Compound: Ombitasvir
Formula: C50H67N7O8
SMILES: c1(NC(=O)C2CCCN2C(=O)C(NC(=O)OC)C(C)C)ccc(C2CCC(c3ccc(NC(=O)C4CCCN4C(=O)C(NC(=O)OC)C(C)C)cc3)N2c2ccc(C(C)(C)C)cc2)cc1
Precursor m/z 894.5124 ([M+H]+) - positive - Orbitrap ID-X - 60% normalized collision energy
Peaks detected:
- mz:70.065 int:999 = C4H8N+
- mz:130.086 int:108 = C6H12NO2+
- mz:98.060 int:52
